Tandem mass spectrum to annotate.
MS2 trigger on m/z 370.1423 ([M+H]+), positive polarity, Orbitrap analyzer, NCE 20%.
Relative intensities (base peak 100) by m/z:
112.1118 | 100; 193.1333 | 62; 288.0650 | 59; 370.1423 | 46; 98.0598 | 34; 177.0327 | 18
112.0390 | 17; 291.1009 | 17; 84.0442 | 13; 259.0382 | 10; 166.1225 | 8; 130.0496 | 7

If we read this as [M+H]+, the neutral should be 370.1423 - 1.0073 = 369.1350 Da.
Elemental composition C16H23N3O5S (-2.2 ppm, RDBE 7), picked from 43 formulas within 5 ppm.
MS2 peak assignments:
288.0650 C10H14N3O5S+, loss of C6H10
259.0382 C9H11N2O5S+, loss of C7H13N
193.1333 C11H17N2O+, loss of C5H7NO4S
177.0327 C5H9N2O3S+, loss of C11H15NO2
166.1225 C10H16NO+, loss of C6H8N2O4S
112.1118 C7H14N+, loss of C9H10N2O5S
112.0390 C5H6NO2+, loss of C11H18N2O3S
98.0598 C5H8NO+, loss of C11H16N2O4S
84.0442 C4H6NO+, loss of C12H18N2O4S
Compound: Cc1noc(C)c1S(=O)(=O)NC(=O)C1CC(=O)N(C2CCCCC2)C1; Formula: C16H23N3O5S
Some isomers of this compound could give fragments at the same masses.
